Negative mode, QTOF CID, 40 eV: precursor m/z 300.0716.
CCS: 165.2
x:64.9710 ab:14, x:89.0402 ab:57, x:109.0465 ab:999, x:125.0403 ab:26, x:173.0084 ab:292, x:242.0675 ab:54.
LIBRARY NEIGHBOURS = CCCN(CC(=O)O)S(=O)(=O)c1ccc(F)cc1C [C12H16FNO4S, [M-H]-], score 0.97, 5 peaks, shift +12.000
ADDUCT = [M-H]-
CANDIDATE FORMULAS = C13H16FNO4S (+1.6 ppm), C6H11ClF3N9 (+3.6 ppm), C13H17ClFN3S (-9.0 ppm); 43 CHNOPSFCl formulas within 10 ppm
FORMULA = C13H16FNO4S
PRECURSOR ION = C13H15FNO4S-
SMILES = Cc1ccc(F)cc1S(=O)(=O)N(CC(=O)O)CC1CC1
NAME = 2-[N-(cyclopropylmethyl)-5-fluoro-2-methylbenzenesulfonamido]acetic acid
